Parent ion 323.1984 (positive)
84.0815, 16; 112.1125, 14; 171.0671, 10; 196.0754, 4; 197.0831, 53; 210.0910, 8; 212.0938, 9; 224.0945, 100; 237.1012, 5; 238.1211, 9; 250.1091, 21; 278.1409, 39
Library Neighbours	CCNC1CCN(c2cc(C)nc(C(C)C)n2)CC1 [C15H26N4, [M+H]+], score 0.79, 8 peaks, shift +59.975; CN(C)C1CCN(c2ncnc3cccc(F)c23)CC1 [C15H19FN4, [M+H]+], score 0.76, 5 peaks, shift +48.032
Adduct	[M+H]+
Formula	C18H22N6
Precursor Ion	C18H23N6+
Rdbe	11
Smiles	CN(C)CC1CCCN1c1cc(-c2ccccc2)nc2ncnn12
Name	dimethyl[(1-{5-phenyl-[1,2,4]triazolo[1,5-a]pyrimidin-7-yl}pyrrolidin-2-yl)methyl]amine
Instrument	Bruker timsTOF Pro 2
Collision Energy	40 eV
Ccs	175.4
